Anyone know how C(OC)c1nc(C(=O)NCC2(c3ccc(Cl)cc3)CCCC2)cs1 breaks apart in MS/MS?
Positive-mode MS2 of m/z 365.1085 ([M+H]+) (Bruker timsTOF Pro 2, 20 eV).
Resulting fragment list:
125.0157/27
141.0123/36
156.0117/20
173.0384/79
268.0800/22
297.1059/23
333.0826/24
365.1092/100
Ion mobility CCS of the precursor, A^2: 187.7
